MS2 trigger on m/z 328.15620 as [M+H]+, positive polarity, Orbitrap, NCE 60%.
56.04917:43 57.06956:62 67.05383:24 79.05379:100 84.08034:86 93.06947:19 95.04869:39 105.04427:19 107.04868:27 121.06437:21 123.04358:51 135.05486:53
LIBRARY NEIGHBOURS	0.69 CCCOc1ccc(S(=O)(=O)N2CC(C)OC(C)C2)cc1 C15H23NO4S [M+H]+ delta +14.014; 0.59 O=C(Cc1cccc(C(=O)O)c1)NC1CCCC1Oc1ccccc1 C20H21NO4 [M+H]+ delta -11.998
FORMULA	C16H25NO4S
SMILES	CCCCOc1ccc(S(=O)(=O)NCC2CCCO2)cc1C
